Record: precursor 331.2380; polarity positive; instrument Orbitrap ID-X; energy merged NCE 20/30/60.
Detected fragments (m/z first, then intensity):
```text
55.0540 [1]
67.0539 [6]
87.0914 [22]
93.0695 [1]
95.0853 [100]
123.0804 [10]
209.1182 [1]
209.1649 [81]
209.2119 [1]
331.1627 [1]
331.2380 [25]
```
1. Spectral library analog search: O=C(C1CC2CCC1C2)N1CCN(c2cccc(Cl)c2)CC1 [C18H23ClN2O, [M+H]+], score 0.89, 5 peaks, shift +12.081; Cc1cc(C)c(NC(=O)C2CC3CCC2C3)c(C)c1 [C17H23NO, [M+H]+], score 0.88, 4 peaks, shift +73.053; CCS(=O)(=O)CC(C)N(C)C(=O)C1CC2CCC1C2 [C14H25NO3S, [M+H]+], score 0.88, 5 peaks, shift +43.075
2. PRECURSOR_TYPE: [M+H]+
3. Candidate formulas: C20H30N2O2 (0.0 ppm), C10H28F2N8O2 (+1.2 ppm), C13H30N8S (-2.1 ppm), C17H31FN2O3 (-3.5 ppm), C13H27FN8O (+4.7 ppm); 7 CHNOPSFCl formulas within 5 ppm
4. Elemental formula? C20H30N2O2
5. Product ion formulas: 209.1649 C12H21N2O+, 123.0804 C8H11O+, 95.0853 C7H11+, 87.0914 C4H11N2+, 67.0539 C5H7+
6. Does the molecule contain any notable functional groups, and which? amide; piperazine
7. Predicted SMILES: O=C(C1CC2CCC1C2)N1CCN(C(=O)C2CC3CCC2C3)CC1
8. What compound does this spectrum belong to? piperazine-1,4-diylbis(bicyclo[2.2.1]hept-2-ylmethanone)
